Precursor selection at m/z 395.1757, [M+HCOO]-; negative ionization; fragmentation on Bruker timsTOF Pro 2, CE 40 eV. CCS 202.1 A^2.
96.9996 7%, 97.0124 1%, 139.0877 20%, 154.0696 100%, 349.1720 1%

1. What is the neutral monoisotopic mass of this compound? 350.1776
2. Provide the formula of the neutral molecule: C17H26N4O2S
3. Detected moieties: lactam; urea; thiazole
4. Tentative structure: CC(C)(C)c1csc(CCNC(=O)N2CC(=O)N(CC3CC3)C2)n1
